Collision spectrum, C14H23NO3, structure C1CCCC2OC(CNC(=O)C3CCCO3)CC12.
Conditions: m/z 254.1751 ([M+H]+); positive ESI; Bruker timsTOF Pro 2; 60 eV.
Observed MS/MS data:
S (30-100%) at m/z 71.0501,77.0396,79.0550,91.0544,93.0706.
M (5-30%) at m/z 67.0556,81.0703,95.0858,105.0708.
W (0-5%) at m/z 119.0864,139.1111.
